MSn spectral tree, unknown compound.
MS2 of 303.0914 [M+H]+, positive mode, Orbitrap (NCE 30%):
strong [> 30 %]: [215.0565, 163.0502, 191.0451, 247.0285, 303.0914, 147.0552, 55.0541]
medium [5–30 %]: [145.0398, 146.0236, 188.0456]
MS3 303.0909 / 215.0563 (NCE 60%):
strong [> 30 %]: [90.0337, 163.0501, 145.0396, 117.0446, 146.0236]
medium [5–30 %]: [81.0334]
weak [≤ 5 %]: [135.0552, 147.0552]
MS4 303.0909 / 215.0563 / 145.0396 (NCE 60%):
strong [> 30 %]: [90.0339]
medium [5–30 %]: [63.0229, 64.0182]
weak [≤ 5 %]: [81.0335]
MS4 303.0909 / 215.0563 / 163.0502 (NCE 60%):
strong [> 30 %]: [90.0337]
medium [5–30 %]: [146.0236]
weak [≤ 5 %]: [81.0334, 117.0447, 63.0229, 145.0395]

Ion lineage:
C14H15N4O2S+, minus C4H8S gives C10H7N4O2+, minus C2N2 gives C8H7N2O2+
- Formula: C14H14N4O2S
- Translate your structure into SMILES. CCCCSc1nc(=O)c2nc3ccccc3c(=O)n2[nH]1
